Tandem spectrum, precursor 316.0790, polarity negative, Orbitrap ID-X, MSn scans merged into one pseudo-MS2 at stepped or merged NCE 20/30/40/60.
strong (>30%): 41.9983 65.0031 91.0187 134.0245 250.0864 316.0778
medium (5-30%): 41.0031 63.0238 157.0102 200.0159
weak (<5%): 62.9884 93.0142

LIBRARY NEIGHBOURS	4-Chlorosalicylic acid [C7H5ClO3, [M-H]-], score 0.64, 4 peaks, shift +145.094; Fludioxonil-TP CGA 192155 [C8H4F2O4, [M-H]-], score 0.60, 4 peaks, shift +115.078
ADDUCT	[M-H]-
NEUTRAL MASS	317.0863
FORMULA	C17H13F2NO3
SMILES	O=C(NC1Cc2ccccc2C1)c1ccc2c(c1)OC(F)(F)O2
